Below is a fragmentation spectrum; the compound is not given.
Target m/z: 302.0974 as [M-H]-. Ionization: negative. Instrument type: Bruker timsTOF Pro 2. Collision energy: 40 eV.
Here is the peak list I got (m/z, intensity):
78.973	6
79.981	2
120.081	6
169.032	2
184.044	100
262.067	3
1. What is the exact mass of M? 303.1041
2. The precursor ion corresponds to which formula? C15H16N3O2S-
3. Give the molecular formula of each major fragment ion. 262.067 C12H12N3O2S-, 184.044 C8H10NO2S-, 78.973 HNO2S-
4. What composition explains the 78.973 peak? HNO2S-
5. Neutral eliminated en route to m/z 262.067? C3H4
6. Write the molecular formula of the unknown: C15H17N3O2S
7. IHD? 9
8. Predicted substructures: sulfonamide, benzene ring, pyrazole, alkyne
9. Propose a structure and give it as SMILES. C#CCn1cc(CNS(=O)(=O)c2ccccc2CC)cn1
